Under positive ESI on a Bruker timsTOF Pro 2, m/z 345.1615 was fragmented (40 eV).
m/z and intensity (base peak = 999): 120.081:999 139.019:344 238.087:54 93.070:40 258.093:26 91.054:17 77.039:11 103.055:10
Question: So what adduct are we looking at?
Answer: [M+H]+
Question: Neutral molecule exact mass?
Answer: 344.1536
Question: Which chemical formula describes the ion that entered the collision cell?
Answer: C19H22FN2O3+
Question: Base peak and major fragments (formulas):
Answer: 238.087 C15H12NO2+; 139.019 C7H4FO2+; 120.081 C8H10N+; 93.070 C7H9+
Question: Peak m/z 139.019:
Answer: C7H4FO2+
Question: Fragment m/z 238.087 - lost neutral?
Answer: C4H10FNO
Question: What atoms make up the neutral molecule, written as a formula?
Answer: C19H21FN2O3
Question: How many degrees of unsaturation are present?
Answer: 10
Question: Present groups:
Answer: amide; phenol; tertiary amine; benzene ring; morpholine; aryl fluoride
Question: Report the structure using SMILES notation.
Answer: Cc1ccc(CN2CCOCC2)cc1NC(=O)c1c(O)cccc1F
